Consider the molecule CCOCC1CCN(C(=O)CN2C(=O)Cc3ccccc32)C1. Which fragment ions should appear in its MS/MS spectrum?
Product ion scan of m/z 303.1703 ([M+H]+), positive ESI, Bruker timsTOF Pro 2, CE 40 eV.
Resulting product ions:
strong (>30%): 118.066 [C8H8N+]
medium (5-30%): 84.082 [C5H10N+] 130.124 [C7H16NO+] 146.061 [C9H8NO+]
weak (<5%): 91.055 [C7H7+]
Ion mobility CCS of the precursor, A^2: 169.8
